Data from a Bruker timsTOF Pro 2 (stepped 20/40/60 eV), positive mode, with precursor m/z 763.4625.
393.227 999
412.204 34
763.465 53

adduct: [2M+Na]+
neutral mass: 370.2369
formula: C21H30N4O2
